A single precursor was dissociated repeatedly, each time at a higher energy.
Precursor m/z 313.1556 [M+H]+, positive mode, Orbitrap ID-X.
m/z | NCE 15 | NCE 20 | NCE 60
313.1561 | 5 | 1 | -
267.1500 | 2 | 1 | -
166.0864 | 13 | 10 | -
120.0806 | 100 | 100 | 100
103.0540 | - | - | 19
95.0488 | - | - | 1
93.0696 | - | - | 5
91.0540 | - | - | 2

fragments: 166.0864 C9H12NO2+, 120.0806 C8H10N+, 103.0540 C8H7+
formula: C18H20N2O3
smiles: NC(Cc1ccccc1)C(=O)NC(Cc1ccccc1)C(=O)O
name: H-phe-phe-oh
